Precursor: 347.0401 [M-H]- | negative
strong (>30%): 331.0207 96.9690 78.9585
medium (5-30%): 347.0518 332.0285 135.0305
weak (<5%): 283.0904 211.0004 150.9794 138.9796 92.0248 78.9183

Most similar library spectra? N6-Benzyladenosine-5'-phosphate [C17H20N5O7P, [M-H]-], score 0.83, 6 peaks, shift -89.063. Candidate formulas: C22H14Cl2 (+0.3 ppm), C10H13N4O8P (+0.8 ppm), C10H8ClF3N8O (+3.5 ppm), C9H18ClN2O8P (-4.5 ppm), C8H18FN4O4PS2 (-5.0 ppm); 70 CHNOPSFCl formulas within 5 ppm. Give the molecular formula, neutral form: C10H13N4O8P. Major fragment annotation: 332.0285 C10H11N3O8P-; 331.0207 C10H10N3O8P-; 96.9690 H2O4P-; 78.9585 O3P-. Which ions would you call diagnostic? 96.9690 = dihydrogen phosphate, 78.9585 = metaphosphate. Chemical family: Purine nucleotides / Purine ribonucleotides. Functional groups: alcohol; phosphate; imidazole; pyrimidine. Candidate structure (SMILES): O=c1nc[nH]c2c1ncn2C1OC(COP(=O)(O)O)C(O)C1O. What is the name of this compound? IMP. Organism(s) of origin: Homo sapiens, Caenorhabditis elegans, Escherichia coli. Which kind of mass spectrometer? Orbitrap ID-X. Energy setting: 45% (normalized).
